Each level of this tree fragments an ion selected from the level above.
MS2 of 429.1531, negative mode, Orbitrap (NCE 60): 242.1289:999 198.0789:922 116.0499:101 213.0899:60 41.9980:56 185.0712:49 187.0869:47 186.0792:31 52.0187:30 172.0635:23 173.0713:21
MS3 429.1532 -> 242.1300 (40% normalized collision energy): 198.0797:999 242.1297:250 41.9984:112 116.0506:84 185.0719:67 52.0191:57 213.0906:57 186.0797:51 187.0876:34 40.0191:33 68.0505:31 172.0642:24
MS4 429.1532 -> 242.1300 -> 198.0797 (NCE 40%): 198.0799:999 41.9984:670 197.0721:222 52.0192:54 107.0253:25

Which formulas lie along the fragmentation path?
C22H20F3N4O2- -(C8H4F3NO)-> C14H16N3O- -(C2H6N)-> C12H10N2O-
1. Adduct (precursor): [M-H]-
2. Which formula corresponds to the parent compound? C22H21F3N4O2
3. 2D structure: Cc1cccc(C2=NC3(CCN(C(=O)Nc4ccccc4C(F)(F)F)CC3)NC2=O)c1
